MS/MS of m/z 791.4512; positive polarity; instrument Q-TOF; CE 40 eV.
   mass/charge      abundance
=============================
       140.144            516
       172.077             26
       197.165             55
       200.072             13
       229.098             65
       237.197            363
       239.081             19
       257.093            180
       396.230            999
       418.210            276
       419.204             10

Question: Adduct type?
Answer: [2M+H]+
Question: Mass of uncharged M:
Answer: 395.2209
Question: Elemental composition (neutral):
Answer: C23H29N3O3
Question: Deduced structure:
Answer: CC1CCN(C(=O)CNC(=O)C2c3ccccc3C(=O)N2C2CC2)CC12CCC2
